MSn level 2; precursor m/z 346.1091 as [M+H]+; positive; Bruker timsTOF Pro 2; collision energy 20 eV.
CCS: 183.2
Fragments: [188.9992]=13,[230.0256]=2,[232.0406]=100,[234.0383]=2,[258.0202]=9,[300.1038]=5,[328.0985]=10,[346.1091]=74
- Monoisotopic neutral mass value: 345.1011
- Determine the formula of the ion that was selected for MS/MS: C15H22Cl2N3O2+
- Exercise: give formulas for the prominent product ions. 328.0985 C15H20Cl2N3O+, 300.1038 C14H20Cl2N3+, 258.0202 C10H10Cl2N3O+, 232.0406 C9H12Cl2N3+, 188.9992 C7H7Cl2N2+
- Deduce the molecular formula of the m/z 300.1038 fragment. C14H20Cl2N3+
- What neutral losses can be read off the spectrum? H2O (water) to 328.0985
- Molecular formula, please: C15H21Cl2N3O2
- Total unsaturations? 6
- Substructures: amide; alcohol; pyridine; piperazine; aryl chloride
- Proposed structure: Clc1cc(Cl)cnc1N1CCN(C(=O)C(O)CCCC)CC1
